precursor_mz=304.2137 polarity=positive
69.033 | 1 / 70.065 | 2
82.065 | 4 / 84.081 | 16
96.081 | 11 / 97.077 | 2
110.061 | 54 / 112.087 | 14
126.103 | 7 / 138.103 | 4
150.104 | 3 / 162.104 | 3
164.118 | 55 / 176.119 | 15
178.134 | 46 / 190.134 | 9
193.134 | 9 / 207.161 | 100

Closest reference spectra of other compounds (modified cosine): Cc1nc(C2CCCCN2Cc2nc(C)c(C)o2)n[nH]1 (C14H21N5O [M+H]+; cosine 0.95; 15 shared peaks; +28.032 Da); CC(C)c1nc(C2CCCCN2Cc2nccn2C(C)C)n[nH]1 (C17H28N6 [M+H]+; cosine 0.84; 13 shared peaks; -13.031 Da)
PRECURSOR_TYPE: [M+H]+
Possible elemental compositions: C16H25N5O (+1.7 ppm), C13H26FN5O2 (-2.1 ppm), C16H33NS2 (+3.2 ppm); 8 CHNOPSFCl formulas within 10 ppm
Q: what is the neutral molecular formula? C16H25N5O
What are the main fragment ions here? 207.161 C11H19N4+; 164.118 C9H14N3+; 110.061 C6H8NO+
Anything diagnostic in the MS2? 84.081 = tetrahydropyridinium (piperidine type)
Anyone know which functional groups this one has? tertiary amine; piperidine
Connectivity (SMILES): N1(Cc2nc(C)c(C)o2)CCCCC1c1n[nH]c(C(C)C)n1
MS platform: Bruker timsTOF Pro 2
Collision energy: 40 eV
Collision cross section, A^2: 175.3
